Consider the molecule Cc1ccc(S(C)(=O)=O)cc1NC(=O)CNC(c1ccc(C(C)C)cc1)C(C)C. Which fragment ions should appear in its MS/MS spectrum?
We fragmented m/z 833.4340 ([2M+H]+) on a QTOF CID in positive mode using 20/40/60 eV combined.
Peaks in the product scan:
133.102(16) "C10H13+" | 175.148(96) "C13H19+" | 243.080(100) "C10H15N2O3S+"
